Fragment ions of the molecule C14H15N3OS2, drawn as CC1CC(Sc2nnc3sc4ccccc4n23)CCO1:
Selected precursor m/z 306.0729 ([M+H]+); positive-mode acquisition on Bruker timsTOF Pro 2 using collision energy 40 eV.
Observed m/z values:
m/z, rel_int %
69.070, 4
79.055, 6
81.070, 14
105.044, 3
109.045, 44
149.017, 76
150.025, 80
151.024, 13
152.021, 4
191.982, 4
208.000, 100
CCS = 165.2
